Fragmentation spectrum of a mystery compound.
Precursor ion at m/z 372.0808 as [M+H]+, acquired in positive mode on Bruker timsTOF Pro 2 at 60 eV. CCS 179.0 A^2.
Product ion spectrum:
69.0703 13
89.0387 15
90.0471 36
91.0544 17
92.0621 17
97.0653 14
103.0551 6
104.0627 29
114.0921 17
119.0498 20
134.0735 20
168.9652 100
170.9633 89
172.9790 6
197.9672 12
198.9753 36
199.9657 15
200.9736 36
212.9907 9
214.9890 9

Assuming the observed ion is [M+H]+, M is 372.0808 - 1.0073 = 371.0735 Da.
The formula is C16H22BrNO4 (+0.8 ppm, RDBE 6).
Major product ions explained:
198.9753 C8H8BrO+, loss of C8H15NO3
168.9652 C7H6Br+, loss of C9H17NO4
119.0498 C8H7O+, loss of C8H16BrNO3
104.0627 C8H8+, loss of C8H15BrNO4
90.0471 C7H6+, loss of C9H17BrNO4
Portions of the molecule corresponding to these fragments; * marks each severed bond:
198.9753 *Cc1cc(Br)ccc1OC
168.9652 *Cc1cc(Br)ccc1*
119.0498 *Cc1cc(*)ccc1OC
Best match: COc1ccc(Br)cc1CCC(=O)NC(C)(C)CCC(=O)O [C16H22BrNO4]
